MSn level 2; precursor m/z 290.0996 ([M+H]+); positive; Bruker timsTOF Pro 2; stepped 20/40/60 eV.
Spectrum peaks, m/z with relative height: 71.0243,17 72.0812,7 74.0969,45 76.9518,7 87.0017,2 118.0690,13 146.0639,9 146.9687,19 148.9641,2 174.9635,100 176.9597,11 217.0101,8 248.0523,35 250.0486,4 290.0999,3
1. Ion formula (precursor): C11H20N3O2S2+
2. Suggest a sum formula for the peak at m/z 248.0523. C8H14N3O2S2+
3. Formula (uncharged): C11H19N3O2S2
4. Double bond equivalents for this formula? 4
5. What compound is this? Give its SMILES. CCN(CC)C(=O)CSc1nnc(OC(C)C)s1
6. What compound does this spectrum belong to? N,N-diethyl-2-{[5-(propan-2-yloxy)-1,3,4-thiadiazol-2-yl]sulfanyl}acetamide
